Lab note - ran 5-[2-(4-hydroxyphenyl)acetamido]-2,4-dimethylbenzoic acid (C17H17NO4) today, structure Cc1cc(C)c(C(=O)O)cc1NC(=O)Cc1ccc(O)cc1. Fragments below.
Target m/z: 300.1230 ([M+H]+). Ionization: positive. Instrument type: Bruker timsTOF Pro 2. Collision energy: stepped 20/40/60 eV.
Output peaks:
- 30-100%: 282.113 [C17H16NO3+]	107.050 [C7H7O+]
- 5-30%: 120.081 [C8H10N+]	77.039 [C6H5+]	300.124 [C17H18NO4+]	211.099 [C14H13NO+]	122.097 [C8H12N+]
- 0-5%: 106.065 [C7H8N+]	160.076 [C10H10NO+]	196.076	79.054 [C6H7+]	256.134 [C16H18NO2+]	226.123 [C15H16NO+]	148.076 [C9H10NO+]	103.055 [C8H7+]	91.055 [C7H7+]	254.119 [C16H16NO2+]
Ion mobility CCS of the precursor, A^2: 251.1
